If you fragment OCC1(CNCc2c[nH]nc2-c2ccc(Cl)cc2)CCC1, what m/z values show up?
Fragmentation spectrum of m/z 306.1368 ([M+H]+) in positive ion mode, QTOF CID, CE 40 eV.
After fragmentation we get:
191.0378=100 "C10H8ClN2+"
174.0109=20 "C10H5ClN+"
164.0270=49
162.0102=4 "C9H5ClN+"
156.0689=34 "C10H8N2+"
155.0610=11 "C10H7N2+"
151.0183=4
150.0111=4
137.0156=6
129.0576=6
128.0504=5 "C9H6N+"
116.1072=26 "C6H14NO+"
98.0965=3 "C6H12N+"
81.0701=40 "C6H9+"
79.0543=8 "C6H7+"
